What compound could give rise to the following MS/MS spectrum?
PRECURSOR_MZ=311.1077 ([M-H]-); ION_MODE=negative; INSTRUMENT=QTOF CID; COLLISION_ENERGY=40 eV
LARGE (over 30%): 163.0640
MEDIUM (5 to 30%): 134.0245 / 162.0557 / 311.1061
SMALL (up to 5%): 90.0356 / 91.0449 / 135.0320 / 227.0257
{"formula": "C14H20N2O4S", "smiles": "CCOC(=O)c1cccc(NS(=O)(=O)N2CCCCC2)c1", "name": "ethyl 3-[(piperidine-1-sulfonyl)amino]benzoate"}
